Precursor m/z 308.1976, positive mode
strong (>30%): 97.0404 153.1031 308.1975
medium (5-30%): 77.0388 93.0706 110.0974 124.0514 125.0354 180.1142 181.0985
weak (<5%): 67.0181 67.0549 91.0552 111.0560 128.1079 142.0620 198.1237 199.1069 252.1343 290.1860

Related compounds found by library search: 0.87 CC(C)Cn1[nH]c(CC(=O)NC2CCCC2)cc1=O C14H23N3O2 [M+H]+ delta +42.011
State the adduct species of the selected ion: [M+H]+
Formulas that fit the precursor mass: C16H25N3O3 (+2.4 ppm), C14H22FN7 (-5.7 ppm), C9H22FN9O2 (+7.4 ppm), C16H28ClF2N (+8.1 ppm); 14 CHNOPSFCl formulas within 10 ppm
Formula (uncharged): C16H25N3O3
Top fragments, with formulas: 181.0985 C9H13N2O2+; 153.1031 C8H13N2O+; 97.0404 C4H5N2O+
Detected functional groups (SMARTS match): amide, alcohol, pyrazole
Tentative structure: CC(C)Cn1[nH]c(CC(=O)NC2CC(O)C23CCC3)cc1=O
Which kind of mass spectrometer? Bruker timsTOF Pro 2
Energy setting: stepped 20/40/60 eV
CCS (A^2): 182.0
